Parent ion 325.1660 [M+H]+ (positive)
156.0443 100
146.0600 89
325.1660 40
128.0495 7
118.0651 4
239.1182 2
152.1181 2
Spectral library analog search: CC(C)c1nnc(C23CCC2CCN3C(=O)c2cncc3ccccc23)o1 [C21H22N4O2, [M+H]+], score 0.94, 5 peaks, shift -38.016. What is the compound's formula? C18H20N4O2. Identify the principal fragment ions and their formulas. 156.0443 C10H6NO+; 128.0495 C9H6N+; 118.0651 C8H8N+. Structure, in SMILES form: O=C(c1cncc2ccccc12)N1CCC(N2CCNC2=O)CC1. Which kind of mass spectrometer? Orbitrap ID-X. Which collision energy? NCE 20/30/60 merged.
